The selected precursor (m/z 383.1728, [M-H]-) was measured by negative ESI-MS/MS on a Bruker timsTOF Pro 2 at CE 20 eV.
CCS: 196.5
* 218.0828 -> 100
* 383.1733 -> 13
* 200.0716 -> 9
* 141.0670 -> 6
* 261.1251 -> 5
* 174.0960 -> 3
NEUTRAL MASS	384.1798
CANDIDATE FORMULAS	C20H24N4O4 (+0.8 ppm), C17H31ClF2N2OS (-3.4 ppm), C20H24F4N2O (-6.2 ppm), C15H27ClF6N2 (+8.8 ppm); 82 CHNOPSFCl formulas within 10 ppm
FORMULA	C20H24N4O4
FRAGMENTS	261.1251 C14H17N2O3-, 218.0828 C12H12NO3-, 200.0716 C12H10NO2-, 141.0670 C6H9N2O2-
RDBE	11
SMILES	C(NC(=O)c1ccc2c(c1)CCC2)C(=O)N1CCOC(C)C1c1nc(C)no1
